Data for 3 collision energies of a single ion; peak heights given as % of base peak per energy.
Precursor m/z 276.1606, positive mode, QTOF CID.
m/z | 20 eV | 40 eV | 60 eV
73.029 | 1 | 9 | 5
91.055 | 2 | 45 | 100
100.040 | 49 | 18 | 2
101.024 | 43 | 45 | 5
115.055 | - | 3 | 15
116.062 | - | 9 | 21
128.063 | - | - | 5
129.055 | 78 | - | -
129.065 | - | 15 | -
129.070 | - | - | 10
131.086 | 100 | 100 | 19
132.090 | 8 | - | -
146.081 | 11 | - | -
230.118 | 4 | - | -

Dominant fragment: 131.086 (C10H11+) at low energy, 91.055 (C7H7+) at high energy.
- What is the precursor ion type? [M+H]+
- Candidate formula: C16H21NO3
- Suggested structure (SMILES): CCOC(=O)CCC(=O)NC1(C)Cc2ccccc2C1
- Identity: ethyl 3-[(2-methyl-2,3-dihydro-1H-inden-2-yl)carbamoyl]propanoate
